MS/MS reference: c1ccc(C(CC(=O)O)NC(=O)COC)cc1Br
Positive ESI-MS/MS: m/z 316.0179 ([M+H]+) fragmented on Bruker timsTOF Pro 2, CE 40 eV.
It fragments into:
over 30%:
156.9654 [C6H6Br+] 168.9654 [C7H6Br+] 180.9649 [C8H6Br+] 184.9607 208.9598 [C9H6BrO+]
5 to 30%:
77.0392 [C6H5+] 102.0470 [C8H6+] 195.9765 [C8H7BrN+]
CCS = 162.8
